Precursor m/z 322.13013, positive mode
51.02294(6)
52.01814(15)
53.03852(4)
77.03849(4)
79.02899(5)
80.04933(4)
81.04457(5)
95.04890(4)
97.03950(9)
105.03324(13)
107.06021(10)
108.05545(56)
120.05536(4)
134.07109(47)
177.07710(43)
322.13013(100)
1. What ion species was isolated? [M+H]+
2. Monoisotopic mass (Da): 321.1226
3. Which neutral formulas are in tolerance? C17H15N5O2 (+0.9 ppm), C10H21F2NO8 (-2.1 ppm), C11H21Cl2N7 (-2.2 ppm), C7H21F2N7OS2 (+3.6 ppm), C12H15F4N5O (+4.9 ppm); 22 CHNOPSFCl formulas within 5 ppm
4. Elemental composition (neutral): C17H15N5O2
5. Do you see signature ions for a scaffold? 77.03849 = phenyl
6. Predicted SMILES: O=C(NC1CN(c2cnccn2)C1)c1cc(-c2ccccc2)on1
7. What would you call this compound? 5-phenyl-N-[1-(pyrazin-2-yl)azetidin-3-yl]-1,2-oxazole-3-carboxamide
8. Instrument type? Orbitrap ID-X, MSn scans merged into one pseudo-MS2
9. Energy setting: stepped or merged NCE 20/40/45/60
